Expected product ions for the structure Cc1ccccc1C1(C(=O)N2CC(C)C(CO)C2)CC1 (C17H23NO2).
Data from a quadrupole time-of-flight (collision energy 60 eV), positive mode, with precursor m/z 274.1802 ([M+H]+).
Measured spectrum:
77.0391 ... 71 <C6H5+>
79.0543 ... 93 <C6H7+>
81.0576 ... 29 <C5H7N+>
91.0549 ... 999 <C7H7+>
103.0544 ... 57 <C8H7+>
105.0700 ... 168 <C8H9+>
115.0548 ... 337 <C9H7+>
116.0620 ... 360 <C9H8+>
128.0616 ... 88 <C10H8+>
129.0707 ... 94 <C10H9+>
130.0652 ... 31 <C9H8N+>
131.0860 ... 143 <C10H11+>
